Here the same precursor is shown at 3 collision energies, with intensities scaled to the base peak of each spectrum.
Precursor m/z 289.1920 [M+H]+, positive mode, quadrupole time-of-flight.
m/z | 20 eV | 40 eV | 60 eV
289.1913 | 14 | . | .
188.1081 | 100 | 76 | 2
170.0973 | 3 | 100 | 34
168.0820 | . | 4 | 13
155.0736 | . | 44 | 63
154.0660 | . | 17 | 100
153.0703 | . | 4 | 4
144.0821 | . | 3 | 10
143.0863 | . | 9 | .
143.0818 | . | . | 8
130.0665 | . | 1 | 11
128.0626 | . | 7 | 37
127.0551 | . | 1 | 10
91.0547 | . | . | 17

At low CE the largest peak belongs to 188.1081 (C12H14NO+); by high CE, 154.0660 (C11H8N+) is largest.
Fragments: 188.1081 C12H14NO+, 170.0973 C12H12N+, 168.0820 C12H10N+, 155.0736 C11H9N+, 154.0660 C11H8N+, 130.0665 C9H8N+, 128.0626 C10H8+, 91.0547 C7H7+
Formula: C17H24N2O2
Smiles: O=C(c1cc(C)ccc1N1CCCC1)N1CC(OCC)C1
Name: 1-[2-(3-ethoxyazetidine-1-carbonyl)-4-methylphenyl]pyrrolidine
